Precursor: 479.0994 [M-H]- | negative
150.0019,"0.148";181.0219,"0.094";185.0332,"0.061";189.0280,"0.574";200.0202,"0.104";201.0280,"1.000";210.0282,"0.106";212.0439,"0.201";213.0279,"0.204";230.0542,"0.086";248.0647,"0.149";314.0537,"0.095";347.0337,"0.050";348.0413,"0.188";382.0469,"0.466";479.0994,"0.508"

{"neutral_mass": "480.1079", "candidate_formulas": "C18H32Cl2FO5PS (-0.5 ppm), C13H27Cl2N6O7P (+2.3 ppm), C21H19F3N4O4S (-2.6 ppm), C20H21ClN4O8 (+3.9 ppm), C15H26ClN8O2PS2 (+4.3 ppm); 223 CHNOPSFCl formulas within 5 ppm", "formula": "C21H19F3N4O4S", "groups": "amide, aniline nitrogen, nitro, thioether, benzene ring, trifluoromethyl", "smiles": "Cc1cc(CSc2ccccc2C(=O)NCCNc2ccc(C(F)(F)F)cc2[N+](=O)[O-])on1", "instrument": "Orbitrap ID-X", "collision_energy": "NCE 15%"}
